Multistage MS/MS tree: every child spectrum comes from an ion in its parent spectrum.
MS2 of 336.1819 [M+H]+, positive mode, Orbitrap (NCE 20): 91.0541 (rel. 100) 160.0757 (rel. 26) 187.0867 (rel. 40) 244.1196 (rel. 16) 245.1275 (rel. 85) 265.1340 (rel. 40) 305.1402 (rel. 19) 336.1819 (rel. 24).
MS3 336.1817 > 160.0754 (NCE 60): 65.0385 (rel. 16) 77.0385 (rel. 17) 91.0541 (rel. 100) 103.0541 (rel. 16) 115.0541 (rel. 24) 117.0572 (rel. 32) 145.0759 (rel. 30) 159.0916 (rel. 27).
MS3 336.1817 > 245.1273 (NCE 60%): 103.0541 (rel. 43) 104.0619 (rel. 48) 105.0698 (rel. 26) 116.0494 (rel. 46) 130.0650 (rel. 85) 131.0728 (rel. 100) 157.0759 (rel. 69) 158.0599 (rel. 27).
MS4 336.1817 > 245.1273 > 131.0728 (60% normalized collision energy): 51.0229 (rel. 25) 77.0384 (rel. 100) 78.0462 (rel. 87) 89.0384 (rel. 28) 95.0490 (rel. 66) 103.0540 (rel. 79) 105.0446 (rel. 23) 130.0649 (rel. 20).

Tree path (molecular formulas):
C19H22N5O+ -(C7H7)-> C12H15N5O+ -(C3H6N4O)-> C9H9N+
{"formula": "C19H21N5O", "smiles": "N(c1ccc(C)c(C)c1)c1n[nH]nc1C(=O)N(C)Cc1ccccc1"}
